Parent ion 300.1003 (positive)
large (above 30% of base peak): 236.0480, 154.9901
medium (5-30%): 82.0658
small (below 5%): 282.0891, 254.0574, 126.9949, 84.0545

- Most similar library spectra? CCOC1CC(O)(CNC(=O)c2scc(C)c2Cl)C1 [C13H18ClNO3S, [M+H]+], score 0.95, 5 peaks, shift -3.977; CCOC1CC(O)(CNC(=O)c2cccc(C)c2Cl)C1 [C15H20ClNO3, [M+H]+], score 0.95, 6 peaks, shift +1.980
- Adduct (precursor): [M+H]+
- What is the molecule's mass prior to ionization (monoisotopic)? 299.0924
- Formulas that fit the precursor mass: C14H18ClNO4 (+2.0 ppm), C18H12F3N (+2.8 ppm), C16H9N7 (+3.6 ppm); 42 CHNOPSFCl formulas within 10 ppm
- Assigned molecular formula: C14H18ClNO4
- Which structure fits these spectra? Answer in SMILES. CCOC1CC(O)(CNC(=O)c2ccc(Cl)c(O)c2)C1
- MS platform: Bruker timsTOF Pro 2
- Energy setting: 20 eV
- CCS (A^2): 170.2
